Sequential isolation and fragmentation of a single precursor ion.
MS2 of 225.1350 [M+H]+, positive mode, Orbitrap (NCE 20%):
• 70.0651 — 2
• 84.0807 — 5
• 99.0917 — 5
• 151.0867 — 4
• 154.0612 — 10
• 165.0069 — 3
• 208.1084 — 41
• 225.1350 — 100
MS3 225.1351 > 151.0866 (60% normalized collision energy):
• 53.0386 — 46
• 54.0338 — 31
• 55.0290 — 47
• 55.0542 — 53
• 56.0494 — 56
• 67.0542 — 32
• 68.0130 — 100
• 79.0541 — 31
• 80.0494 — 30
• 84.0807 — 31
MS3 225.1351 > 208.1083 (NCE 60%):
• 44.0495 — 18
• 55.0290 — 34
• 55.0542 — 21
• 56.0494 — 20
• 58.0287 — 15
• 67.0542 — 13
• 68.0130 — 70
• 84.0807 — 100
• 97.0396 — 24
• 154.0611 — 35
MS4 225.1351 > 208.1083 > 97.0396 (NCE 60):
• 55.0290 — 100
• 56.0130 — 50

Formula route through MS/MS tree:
C10H17N4O2+ -(H3N)-> C10H14N3O2+ -(C6H9NO)-> C4H5N2O+
Molecular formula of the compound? C10H16N4O2. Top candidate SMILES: Cn1c(=O)cc(N2CCC(N)CC2)[nH]c1=O.
